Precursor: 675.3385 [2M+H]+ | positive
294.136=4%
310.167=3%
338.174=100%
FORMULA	C17H19N7O
FRAGMENTS	338.174 C17H20N7O+; 294.136 C16H16N5O+
RDBE	12
SMILES	CN1CC(CNc2ncnc3c2nnn3Cc2ccccc2)CC1=O
NAME	4-[({3-benzyl-3H-[1,2,3]triazolo[4,5-d]pyrimidin-7-yl}amino)methyl]-1-methylpyrrolidin-2-one
INSTRUMENT	Bruker timsTOF Pro 2
COLLISION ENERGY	40 eV
CCS	245.3
